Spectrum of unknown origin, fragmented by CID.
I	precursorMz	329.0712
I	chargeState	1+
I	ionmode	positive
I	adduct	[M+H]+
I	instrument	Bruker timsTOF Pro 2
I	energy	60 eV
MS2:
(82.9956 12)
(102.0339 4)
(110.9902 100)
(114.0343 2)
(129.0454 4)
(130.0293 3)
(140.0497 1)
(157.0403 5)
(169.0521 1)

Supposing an [M+H]+ ion, M works out to 329.0712 - 1.0073 = 328.0639 Da.
Accurate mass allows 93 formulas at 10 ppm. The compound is C15H12N4O3S (+2.8 ppm, 12 rings plus double bonds).
The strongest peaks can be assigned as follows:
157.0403 C9H5N2O+, loss of C6H8N2O2S
129.0454 C8H5N2+, loss of C7H8N2O3S
110.9902 C5H3OS+, loss of C10H10N4O2
102.0339 C7H4N+, loss of C8H9N3O3S
82.9956 C4H3S+, loss of C11H10N4O3
Q: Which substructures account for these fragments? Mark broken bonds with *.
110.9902 *C(=O)c1cccs1
82.9956 *c1cccs1
Record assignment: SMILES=COC(=O)c1cn(-c2cccc(NC(=O)c3cccs3)c2)nn1; formula=C15H12N4O3S
